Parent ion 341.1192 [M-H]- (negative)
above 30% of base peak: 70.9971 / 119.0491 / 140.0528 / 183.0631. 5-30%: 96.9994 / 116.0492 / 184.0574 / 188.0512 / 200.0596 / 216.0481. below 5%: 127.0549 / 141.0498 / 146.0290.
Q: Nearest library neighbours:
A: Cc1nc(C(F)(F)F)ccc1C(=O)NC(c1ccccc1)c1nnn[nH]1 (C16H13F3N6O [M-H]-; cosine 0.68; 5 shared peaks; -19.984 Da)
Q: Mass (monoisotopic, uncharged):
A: 342.1263
Q: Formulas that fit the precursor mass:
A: C13H27O6PS (-0.4 ppm), C16H18N6OS (+0.6 ppm), C10H21Cl2FN8 (+4.2 ppm); 73 CHNOPSFCl formulas within 10 ppm
Q: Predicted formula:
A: C16H18N6OS
Q: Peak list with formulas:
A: 183.0631 C8H11N2OS-, 96.9994 C4H3NS-
Q: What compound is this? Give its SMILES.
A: CCCc1nc(C)c(C(=O)NCc2ccc(-c3nnn[nH]3)cc2)s1
Q: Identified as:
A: 4-methyl-2-propyl-N-{[4-(1H-1,2,3,4-tetrazol-5-yl)phenyl]methyl}-1,3-thiazole-5-carboxamide
Q: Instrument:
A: Bruker timsTOF Pro 2
Q: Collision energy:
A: 40 eV
Q: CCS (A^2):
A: 199.5
